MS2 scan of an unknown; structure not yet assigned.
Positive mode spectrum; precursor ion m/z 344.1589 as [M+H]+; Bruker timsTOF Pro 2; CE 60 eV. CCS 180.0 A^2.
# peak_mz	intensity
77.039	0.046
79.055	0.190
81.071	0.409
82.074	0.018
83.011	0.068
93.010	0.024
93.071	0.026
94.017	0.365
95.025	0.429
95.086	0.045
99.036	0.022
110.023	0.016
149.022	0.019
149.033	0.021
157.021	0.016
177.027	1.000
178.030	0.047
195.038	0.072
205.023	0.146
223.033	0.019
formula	C16H20F3N3O2
groups	amide; trifluoromethyl
smiles	CC(C)C1N(C(=O)c2ccc(OCC(F)(F)F)nn2)CC12CCC2
name	1-(propan-2-yl)-2-[6-(2,2,2-trifluoroethoxy)pyridazine-3-carbonyl]-2-azaspiro[3.3]heptane
